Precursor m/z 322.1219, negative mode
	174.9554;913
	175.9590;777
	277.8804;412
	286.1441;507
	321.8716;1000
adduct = [M+Cl]-
formula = C17H21NO3
instrument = Orbitrap ID-X
collision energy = 15% (normalized)
